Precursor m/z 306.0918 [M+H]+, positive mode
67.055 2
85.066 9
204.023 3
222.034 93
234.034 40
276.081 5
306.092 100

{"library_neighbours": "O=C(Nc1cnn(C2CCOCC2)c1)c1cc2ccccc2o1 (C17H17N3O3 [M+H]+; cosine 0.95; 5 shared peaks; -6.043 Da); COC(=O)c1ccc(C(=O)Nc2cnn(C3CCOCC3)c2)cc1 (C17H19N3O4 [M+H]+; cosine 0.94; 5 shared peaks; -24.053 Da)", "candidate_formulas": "C11H22ClF2NS2 (-1.6 ppm), C14H15N3O3S (+3.6 ppm), C10H15N3O8 (-4.6 ppm), C9H21FNO5PS (-5.5 ppm), C8H18Cl2FN5O2 (+7.8 ppm); 56 CHNOPSFCl formulas within 10 ppm", "formula": "C14H15N3O3S", "neutral_losses": "CH2O (formaldehyde) to 276.081", "smiles": "O=C(O)c1cnc(C=Cc2ccnn2C2CCOCC2)s1", "name": "2-{2-[1-(oxan-4-yl)-1H-pyrazol-5-yl]ethenyl}-1,3-thiazole-5-carboxylic acid", "instrument": "Bruker timsTOF Pro 2", "collision_energy": "20 eV", "ccs": "176.5"}
